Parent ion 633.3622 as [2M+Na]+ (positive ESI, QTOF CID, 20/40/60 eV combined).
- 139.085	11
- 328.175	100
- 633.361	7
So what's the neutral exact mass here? 305.1852
Top-ranked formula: C15H23N5O2
Fragment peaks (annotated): 328.175 C15H23N5NaO2+; 139.085 C5H12N2NaO+
DBE: 7
Substructure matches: amide, nitrile, urea
Annotated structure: CNC(=O)CCN(C)C(=O)Nc1cc(C#N)cn1C(C)(C)C
Best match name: 3-{[(1-tert-butyl-4-cyano-1H-pyrrol-2-yl)carbamoyl](methyl)amino}-N-methylpropanamide
